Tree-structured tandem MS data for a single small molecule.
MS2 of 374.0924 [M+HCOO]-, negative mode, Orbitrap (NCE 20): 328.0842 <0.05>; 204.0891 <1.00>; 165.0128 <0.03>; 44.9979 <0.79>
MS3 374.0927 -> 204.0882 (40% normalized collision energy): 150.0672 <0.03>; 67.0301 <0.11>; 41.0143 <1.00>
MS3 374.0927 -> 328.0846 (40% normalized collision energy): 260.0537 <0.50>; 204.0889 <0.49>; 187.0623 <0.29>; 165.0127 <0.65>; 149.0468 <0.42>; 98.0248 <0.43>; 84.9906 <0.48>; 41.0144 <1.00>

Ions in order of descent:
C16H16N5O4S- -(C7H6O3S)-> C9H10N5O-
{"formula": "C15H15N5O2S", "smiles": "Cc1cc(OC2CN(C(=O)Cc3ccsc3)C2)n2ncnc2n1"}
